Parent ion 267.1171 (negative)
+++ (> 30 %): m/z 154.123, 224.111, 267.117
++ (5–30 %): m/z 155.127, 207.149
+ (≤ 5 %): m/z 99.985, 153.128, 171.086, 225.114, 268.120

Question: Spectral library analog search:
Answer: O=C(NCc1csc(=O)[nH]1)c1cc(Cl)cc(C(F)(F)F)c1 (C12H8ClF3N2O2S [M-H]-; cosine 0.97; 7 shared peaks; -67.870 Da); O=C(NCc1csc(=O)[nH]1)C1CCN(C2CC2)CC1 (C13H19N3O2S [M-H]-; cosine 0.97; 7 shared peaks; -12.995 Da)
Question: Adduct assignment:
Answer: [M-H]-
Question: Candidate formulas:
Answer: C13H20N2O2S (-0.6 ppm), C14H21O3P (+5.8 ppm), C10H22Cl2N4 (+8.3 ppm), C9H20N2O7 (-10.0 ppm); 21 CHNOPSFCl formulas within 10 ppm
Question: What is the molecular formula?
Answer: C13H20N2O2S
Question: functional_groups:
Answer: amide; thiazole
Question: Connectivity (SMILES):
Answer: CC(C)(C)C1CC(C(=O)NCc2csc(=O)[nH]2)C1
Question: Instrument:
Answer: Bruker timsTOF Pro 2
Question: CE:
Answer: 20/40/60 eV combined
Question: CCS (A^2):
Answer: 185.8
